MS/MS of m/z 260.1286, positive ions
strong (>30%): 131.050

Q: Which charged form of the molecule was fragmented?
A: [M+H]+
Q: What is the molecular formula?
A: C15H17NO3
Q: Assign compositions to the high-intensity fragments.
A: 131.050 C9H7O+
Q: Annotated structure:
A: CN(Cc1cc2ccccc2o1)CC1CCOC1=O
Q: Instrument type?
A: Bruker timsTOF Pro 2
Q: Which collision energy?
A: 20 eV
Q: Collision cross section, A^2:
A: 159.8
